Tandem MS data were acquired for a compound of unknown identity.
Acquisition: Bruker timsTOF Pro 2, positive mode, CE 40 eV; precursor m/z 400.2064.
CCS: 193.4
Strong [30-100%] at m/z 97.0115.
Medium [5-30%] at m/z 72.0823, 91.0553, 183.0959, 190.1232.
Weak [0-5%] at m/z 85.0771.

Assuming [M+H]+, subtracting the adduct gives 400.2064 - 1.0073 = 399.1991 Da for the neutral.
Mass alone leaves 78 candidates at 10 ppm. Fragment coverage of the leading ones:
C15H29N9S2 +1.0 ppm, 100%
C22H29N3O2S +2.7 ppm, 100%
C14H25N9O5 +3.2 ppm, 100%
On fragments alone C22H29N3O2S and C15H29N9S2 are a draw. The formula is C22H29N3O2S (+2.7 ppm, RDBE 10).
Identify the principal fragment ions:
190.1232 C12H16NO+, loss of C10H14N2OS
183.0959 C9H15N2S+, loss of C13H15NO2
97.0115 C5H5S+, loss of C17H25N3O2
91.0553 C7H7+, loss of C15H23N3O2S; benzyl/tropylium
72.0823 C4H10N+, loss of C18H20N2O2S; valine immonium
Pieces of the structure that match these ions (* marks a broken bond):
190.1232 *C(NC(=O)Cc1ccccc1)C(C)C
183.0959 *N1CCN(Cc2cccs2)CC1
97.0115 *Cc1cccs1
91.0553 *Cc1ccccc1
Identified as N-(3-methyl-1-oxo-1-{4-[(thiophen-2-yl)methyl]piperazin-1-yl}butan-2-yl)-2-phenylacetamide (C22H29N3O2S); SMILES: CC(C)C(NC(=O)Cc1ccccc1)C(=O)N1CCN(Cc2cccs2)CC1
